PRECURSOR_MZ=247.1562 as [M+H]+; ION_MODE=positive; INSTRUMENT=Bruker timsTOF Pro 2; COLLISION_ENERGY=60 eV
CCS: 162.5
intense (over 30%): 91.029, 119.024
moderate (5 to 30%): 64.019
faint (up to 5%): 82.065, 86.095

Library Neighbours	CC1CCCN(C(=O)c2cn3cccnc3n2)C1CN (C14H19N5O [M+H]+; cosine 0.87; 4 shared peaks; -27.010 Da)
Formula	C13H18N4O
Name	4-cyano-N-{2-[cyclopropyl(ethyl)amino]ethyl}-1H-pyrrole-2-carboxamide
Smiles	CCN(CCNC(=O)c1cc(C#N)c[nH]1)C1CC1
